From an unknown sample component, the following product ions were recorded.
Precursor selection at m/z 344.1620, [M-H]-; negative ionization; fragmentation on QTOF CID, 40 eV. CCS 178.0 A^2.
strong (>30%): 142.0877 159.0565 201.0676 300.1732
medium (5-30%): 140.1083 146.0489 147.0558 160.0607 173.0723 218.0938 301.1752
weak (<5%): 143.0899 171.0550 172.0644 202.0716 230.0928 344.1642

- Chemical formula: C18H23N3O4
- Functional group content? carboxylic acid; amide; benzene ring; piperidine; imidazole
- Which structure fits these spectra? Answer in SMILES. CC1CC(C(=O)O)CN(C(=O)CCCc2ccc3[nH]c(=O)[nH]c3c2)C1
